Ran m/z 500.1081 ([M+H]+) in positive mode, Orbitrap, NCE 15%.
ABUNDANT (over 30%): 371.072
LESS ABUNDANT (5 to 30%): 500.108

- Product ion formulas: 371.072 C18H16ClN4OS+
- Anyone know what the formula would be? C22H22ClN7OS2
- Top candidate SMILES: CCc1nnc(NC(=O)CSc2nnc(CNc3ccc(C)c(Cl)c3)n2-c2ccccc2)s1
